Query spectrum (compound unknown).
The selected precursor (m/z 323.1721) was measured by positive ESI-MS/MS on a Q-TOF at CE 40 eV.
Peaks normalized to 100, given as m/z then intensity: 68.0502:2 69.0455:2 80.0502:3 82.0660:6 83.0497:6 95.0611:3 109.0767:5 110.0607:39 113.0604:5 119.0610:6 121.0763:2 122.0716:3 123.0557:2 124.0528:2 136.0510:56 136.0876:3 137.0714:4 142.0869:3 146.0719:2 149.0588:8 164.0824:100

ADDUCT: [M+H]+
FORMULA: C15H22N4O4
GROUPS: carboxylic acid; methoxy; urea; pyrrolidine; pyrazole
SMILES: COCC1(C(=O)O)CCN(C(=O)Nc2cn(C)nc2C2CC2)C1
